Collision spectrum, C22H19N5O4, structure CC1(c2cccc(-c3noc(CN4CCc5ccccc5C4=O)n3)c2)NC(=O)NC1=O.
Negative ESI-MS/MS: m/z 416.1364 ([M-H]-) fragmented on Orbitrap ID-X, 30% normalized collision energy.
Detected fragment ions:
44.9977:54 | 186.0665:201 <C10H8N3O-> | 214.0615:34 <C11H8N3O2-> | 229.0723:999 <C11H9N4O2-> | 416.1363:125 <C22H18N5O4->
